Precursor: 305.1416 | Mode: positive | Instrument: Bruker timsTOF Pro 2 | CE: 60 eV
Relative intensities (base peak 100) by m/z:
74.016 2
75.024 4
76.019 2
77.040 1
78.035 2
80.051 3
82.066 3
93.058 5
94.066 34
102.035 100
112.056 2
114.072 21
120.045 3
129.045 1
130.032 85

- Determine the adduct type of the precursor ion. [M+H]+
- State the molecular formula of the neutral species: C15H17FN4O2
- Propose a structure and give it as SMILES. N#Cc1ccc(C(=O)NCC2CC(F)CN2CC(N)=O)cc1
- Name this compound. N-{[(2S,4S)-1-(carbamoylmethyl)-4-fluoropyrrolidin-2-yl]methyl}-4-cyanobenzamide
